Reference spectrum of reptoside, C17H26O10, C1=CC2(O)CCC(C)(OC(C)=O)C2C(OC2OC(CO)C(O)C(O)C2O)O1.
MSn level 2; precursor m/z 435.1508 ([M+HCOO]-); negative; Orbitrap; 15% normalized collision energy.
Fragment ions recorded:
44.9976 : 1.000 (CHO2-) / 435.1500 : 0.379 / 389.1443 : 0.156 (C17H25O10-) / 59.0133 : 0.097 (C2H3O2-) / 179.0552 : 0.093 (C6H11O6-) / 329.1242 : 0.060 (C15H21O8-)
